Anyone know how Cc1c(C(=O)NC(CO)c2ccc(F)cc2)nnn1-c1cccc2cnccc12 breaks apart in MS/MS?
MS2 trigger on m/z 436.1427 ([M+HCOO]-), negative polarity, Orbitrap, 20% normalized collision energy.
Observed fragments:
Mz:390.137 | height:100
Mz:44.998 | height:74
Mz:181.076 | height:24
Mz:180.046 | height:19
Mz:209.082 | height:17
Mz:223.074 | height:4
Mz:304.125 | height:3
Mz:360.125 | height:2
